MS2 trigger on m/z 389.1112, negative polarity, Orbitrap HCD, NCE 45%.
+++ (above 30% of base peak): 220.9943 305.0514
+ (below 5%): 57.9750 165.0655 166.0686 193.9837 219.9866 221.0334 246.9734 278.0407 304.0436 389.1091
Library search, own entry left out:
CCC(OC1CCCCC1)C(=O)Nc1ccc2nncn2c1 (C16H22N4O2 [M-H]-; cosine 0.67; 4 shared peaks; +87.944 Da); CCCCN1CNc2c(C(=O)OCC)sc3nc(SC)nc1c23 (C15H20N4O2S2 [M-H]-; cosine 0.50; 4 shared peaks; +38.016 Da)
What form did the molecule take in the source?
[M-H]-
Elemental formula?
C18H22N4O2S2
Functional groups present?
amide; benzene ring; thiazole
Top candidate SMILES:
CC(C)CC(=O)Nc1nc2cc3sc(NC(=O)CC(C)C)nc3cc2s1
